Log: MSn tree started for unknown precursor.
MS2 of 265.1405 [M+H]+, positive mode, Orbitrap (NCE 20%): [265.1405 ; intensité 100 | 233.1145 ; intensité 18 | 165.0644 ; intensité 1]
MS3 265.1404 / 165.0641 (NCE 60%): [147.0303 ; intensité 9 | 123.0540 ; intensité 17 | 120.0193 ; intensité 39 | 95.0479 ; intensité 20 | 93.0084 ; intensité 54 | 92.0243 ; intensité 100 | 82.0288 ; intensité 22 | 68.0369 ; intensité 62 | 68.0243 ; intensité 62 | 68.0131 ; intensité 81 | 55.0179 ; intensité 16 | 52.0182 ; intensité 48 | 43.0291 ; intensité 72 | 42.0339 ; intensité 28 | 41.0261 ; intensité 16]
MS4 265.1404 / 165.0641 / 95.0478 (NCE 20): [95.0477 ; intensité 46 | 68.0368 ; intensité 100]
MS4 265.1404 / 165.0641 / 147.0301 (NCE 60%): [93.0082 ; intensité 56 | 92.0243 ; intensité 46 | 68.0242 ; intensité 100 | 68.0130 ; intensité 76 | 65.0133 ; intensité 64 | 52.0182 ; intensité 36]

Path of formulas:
C11H17N6O2+, minus C5H10NO gives C6H7N5O+, minus H4N gives C6H3N4O+
FORMULA: C11H16N6O2
SMILES: COCc1cc(=O)n2[nH]c(N3CCNCC3)nc2n1
